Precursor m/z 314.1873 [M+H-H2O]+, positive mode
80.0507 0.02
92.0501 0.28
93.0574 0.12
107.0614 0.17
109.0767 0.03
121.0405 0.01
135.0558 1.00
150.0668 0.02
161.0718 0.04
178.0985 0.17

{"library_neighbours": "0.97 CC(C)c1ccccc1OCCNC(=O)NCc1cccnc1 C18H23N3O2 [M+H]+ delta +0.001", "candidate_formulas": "C10H27ClFN7O2 (+2.1 ppm), C18H25N3O3 (+3.0 ppm), C12H27F2N3O5 (-3.9 ppm), C13H26ClN7O (+5.6 ppm), C11H22FN9O2 (+7.7 ppm); 23 CHNOPSFCl formulas within 10 ppm", "formula": "C18H25N3O3", "fragments": "161.0718 C9H9N2O+, 135.0558 C7H7N2O+, 107.0614 C6H7N2+, 93.0574 C6H7N+, 92.0501 C6H6N+", "groups": "amide, pyridine", "smiles": "CC(=O)N(C1CCC1)C1CCCN(C(=O)c2cncc(O)c2)CC1", "name": "N-cyclobutyl-N-[1-(5-hydroxypyridine-3-carbonyl)azepan-4-yl]acetamide", "instrument": "Bruker timsTOF Pro 2", "collision_energy": "40 eV", "ccs": "169.2"}
